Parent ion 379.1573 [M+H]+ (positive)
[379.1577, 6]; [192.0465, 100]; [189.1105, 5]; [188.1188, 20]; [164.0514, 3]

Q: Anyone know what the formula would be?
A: C21H19FN4O2
Q: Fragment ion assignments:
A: 192.0465 C10H7FNO2+; 188.1188 C11H14N3+
Q: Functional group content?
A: amide; lactam; benzene ring; pyrazole; aryl fluoride
Q: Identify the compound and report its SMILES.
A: Cc1ccccc1-c1cc(NC(=O)c2cc3c(cc2F)NC(=O)CC3)n(C)n1
Q: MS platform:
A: Bruker timsTOF Pro 2
Q: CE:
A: 40 eV
Q: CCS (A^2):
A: 199.7
